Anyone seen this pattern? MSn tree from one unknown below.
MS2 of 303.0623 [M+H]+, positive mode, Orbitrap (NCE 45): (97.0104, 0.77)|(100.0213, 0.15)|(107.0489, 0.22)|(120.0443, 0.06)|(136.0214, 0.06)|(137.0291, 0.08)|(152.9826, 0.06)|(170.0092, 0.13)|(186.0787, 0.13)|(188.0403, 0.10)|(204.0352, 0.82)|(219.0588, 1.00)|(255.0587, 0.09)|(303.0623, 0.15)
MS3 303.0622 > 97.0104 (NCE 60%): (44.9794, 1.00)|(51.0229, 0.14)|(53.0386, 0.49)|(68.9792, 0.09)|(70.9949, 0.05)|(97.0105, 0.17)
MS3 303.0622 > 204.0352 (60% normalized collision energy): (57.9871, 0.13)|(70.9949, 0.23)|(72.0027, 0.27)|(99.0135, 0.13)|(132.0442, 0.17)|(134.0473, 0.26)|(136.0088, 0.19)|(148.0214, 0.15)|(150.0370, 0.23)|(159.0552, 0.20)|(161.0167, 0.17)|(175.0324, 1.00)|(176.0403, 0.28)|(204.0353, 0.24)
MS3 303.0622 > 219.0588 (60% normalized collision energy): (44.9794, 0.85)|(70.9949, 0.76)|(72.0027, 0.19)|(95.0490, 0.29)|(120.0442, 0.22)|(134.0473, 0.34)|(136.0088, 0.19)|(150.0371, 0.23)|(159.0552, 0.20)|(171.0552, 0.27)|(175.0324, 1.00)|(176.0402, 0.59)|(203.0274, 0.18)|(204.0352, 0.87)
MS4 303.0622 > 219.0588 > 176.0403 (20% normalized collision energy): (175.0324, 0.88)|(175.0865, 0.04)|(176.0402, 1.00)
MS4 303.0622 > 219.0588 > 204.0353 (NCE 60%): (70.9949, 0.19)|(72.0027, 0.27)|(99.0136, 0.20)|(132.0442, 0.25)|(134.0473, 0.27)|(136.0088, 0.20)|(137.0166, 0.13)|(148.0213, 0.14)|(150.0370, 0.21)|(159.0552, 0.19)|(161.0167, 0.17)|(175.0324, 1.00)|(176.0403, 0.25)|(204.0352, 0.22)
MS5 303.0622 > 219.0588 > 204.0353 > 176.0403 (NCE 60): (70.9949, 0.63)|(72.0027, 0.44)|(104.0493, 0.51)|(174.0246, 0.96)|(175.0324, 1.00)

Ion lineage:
C15H15N2OS2+ -(C10H10N2OS)-> C5H5S+
C15H15N2OS2+ -(C5H7S)-> C10H8N2OS+
C15H15N2OS2+ -(C4H4S)-> C11H11N2OS+ -(C2H3O)-> C9H8N2S+
C15H15N2OS2+ -(C4H4S)-> C11H11N2OS+ -(CH3)-> C10H8N2OS+ -(CO)-> C9H8N2S+
{"formula": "C15H14N2OS2", "smiles": "COc1ccccc1Nc1nc(Cc2ccsc2)cs1"}
